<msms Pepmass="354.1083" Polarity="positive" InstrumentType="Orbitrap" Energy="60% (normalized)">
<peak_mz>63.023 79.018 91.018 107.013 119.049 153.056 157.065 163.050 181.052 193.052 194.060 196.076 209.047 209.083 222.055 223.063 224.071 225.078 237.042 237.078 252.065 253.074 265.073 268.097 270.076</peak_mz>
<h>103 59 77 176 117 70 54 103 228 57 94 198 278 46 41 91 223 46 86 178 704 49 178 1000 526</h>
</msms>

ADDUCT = [M+H]+
NEUTRAL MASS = 353.1012
PRECURSOR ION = C18H16N3O5+
FRAGMENTS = 119.049 C8H7O+; 107.013 C6H3O2+; 91.018 C6H3O+; 79.018 C5H3O+; 63.023 C5H3+
FORMULA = C18H15N3O5
RDBE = 13
GROUPS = carboxylic acid, methoxy, benzene ring
SMILES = O1CCOc2cc(-n3nnc(C(=O)O)c3-c3cccc(OC)c3)ccc21
